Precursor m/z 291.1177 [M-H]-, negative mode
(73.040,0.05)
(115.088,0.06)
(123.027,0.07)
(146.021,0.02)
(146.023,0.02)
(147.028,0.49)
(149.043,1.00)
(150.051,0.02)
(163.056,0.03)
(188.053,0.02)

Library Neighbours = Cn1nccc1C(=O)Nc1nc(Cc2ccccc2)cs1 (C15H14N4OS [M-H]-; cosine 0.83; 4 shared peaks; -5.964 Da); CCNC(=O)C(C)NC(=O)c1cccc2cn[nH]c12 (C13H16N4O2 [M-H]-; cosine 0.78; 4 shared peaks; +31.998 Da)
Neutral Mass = 292.1245
Candidate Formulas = C8H20N8S2 (-0.9 ppm), C15H20N2O2S (+1.5 ppm), C9H20ClF3N4O (-9.6 ppm); 30 CHNOPSFCl formulas within 10 ppm
Formula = C15H20N2O2S
Fragments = 149.043 C9H9S-, 147.028 C9H7S-, 123.027 C7H7S-, 115.088 C5H11N2O-, 73.040 C2H5N2O-
Smiles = C(=O)(NCC(=O)NC(C)C)C1Cc2ccc(C)cc2S1
Instrument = Bruker timsTOF Pro 2
Collision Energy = 60 eV
Ccs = 166.0
